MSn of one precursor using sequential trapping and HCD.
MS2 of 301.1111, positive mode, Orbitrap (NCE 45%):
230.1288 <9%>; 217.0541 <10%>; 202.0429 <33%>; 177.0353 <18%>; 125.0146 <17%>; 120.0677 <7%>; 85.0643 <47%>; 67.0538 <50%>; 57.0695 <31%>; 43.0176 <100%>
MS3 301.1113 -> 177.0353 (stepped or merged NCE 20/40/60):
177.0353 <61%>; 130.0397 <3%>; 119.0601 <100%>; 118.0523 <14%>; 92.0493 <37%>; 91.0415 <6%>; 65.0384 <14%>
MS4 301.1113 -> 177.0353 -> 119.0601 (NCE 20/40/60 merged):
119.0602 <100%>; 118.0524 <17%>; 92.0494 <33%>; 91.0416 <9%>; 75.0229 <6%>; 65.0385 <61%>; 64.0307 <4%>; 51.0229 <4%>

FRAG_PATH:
C15H17N4OS+ -(C7H10NO)-> C8H7N3S+
Adduct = [M+H]+
Formula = C15H16N4OS
Smiles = N#CCSc1nc(NCC2CCCO2)c2ccccc2n1
